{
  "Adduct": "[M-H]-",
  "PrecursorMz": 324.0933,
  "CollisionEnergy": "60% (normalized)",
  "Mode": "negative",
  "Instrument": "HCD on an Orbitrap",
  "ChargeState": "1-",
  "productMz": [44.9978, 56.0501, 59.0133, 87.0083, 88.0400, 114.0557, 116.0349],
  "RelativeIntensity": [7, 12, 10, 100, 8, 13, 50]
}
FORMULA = C11H19NO10
PRECURSOR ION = C11H18NO10-
FRAGMENTS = 116.0349 C4H6NO3-, 114.0557 C5H8NO2-, 87.0083 C3H3O3-
CLASS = Organic oxygen compounds > Organooxygen compounds > Carbohydrates and carbohydrate conjugates
GROUPS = carboxylic acid, amide, alcohol
NAME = 3,5-Dideoxy-5-((Hydroxyacetyl)amino)-D-glycero-D-galacto-2-nonulosonic Acid
SMILES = O=C(CO)NC1C(O)CC(O)(C(=O)O)OC1C(O)C(O)CO
REPORTED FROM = Homo sapiens
